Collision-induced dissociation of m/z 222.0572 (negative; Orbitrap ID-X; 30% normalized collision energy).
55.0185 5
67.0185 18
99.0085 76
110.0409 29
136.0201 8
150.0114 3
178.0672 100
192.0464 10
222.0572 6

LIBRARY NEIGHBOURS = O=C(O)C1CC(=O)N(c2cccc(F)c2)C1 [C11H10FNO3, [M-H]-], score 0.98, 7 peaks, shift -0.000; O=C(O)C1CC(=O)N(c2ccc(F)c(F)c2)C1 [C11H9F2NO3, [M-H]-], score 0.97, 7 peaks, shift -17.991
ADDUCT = [M-H]-
FORMULA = C11H10FNO3
FRAGMENTS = 178.0672 C10H9FNO-, 110.0409 C6H5FN-, 99.0085 C4H3O3-
SMILES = c1(N2CC(C(=O)O)CC2=O)ccc(F)cc1
